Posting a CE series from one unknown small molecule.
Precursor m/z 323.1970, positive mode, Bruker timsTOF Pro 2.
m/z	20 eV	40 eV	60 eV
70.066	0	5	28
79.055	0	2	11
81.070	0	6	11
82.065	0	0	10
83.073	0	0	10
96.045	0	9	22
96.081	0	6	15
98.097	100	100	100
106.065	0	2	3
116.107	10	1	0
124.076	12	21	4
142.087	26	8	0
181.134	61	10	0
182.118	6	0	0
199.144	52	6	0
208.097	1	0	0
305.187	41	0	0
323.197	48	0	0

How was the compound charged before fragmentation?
[M+H]+
Assign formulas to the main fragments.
305.187 C17H25N2O3+, 199.144 C10H19N2O2+, 181.134 C10H17N2O+, 142.087 C7H12NO2+, 124.076 C7H10NO+, 98.097 C6H12N+, 96.081 C6H10N+, 96.045 C5H6NO+
Give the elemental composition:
C17H26N2O4
Identify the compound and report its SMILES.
COc1ccc(OC(C)CNC(=O)N2CCCC(C)(O)C2)cc1
